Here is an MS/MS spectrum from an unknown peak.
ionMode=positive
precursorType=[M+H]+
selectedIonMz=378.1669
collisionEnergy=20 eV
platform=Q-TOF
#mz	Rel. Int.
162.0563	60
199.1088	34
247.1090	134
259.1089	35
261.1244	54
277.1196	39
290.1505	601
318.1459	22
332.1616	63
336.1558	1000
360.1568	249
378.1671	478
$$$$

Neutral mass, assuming [M+H]+: 378.1669 - 1.0073 = 377.1596 Da.
My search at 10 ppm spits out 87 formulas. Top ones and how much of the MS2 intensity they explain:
C18H23N3O6 +2.5 ppm, 97%
C16H25F2N3O3S +3.1 ppm, 90%
C15H27ClF3NO4 +4.1 ppm, 90%
C10H27N5O8S +4.2 ppm, 90%
With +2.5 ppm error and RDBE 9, C18H23N3O6 fits the fragments better than the alternatives.
My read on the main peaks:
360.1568 C18H22N3O5+, loss of water (H2O)
336.1558 C16H22N3O5+, loss of ketene (C2H2O)
332.1616 C17H22N3O4+, loss of formic acid (or H2O + CO) (CH2O2)
290.1505 C15H20N3O3+, loss of C3H4O3
247.1090 C13H15N2O3+, loss of C5H9NO3
Formula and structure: C18H23N3O6; c1ccc(C(=O)N2CCOC(CN(CC(=O)O)C(C)=O)C2)cc1C(=O)NC
